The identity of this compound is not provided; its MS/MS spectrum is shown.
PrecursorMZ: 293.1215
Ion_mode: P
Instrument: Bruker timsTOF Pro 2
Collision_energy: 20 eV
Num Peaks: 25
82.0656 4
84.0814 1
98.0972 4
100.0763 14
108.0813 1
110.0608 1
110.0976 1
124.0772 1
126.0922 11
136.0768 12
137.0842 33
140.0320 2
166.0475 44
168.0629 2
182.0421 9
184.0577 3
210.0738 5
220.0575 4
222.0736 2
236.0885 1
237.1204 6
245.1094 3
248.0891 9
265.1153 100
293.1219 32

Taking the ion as [M+H]+, the neutral mass is 293.1215 - 1.0073 = 292.1142 Da.
Accurate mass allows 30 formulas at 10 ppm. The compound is C14H14F2N4O (+2.2 ppm, 9 rings plus double bonds).
Main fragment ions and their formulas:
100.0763 C5H10NO+, loss of C9H5F2N3
82.0656 C5H8N+, loss of C9H7F2N3O
Note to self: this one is O=C1CCCCN1Cc1cn(-c2cccc(F)c2F)nn1, C14H14F2N4O.
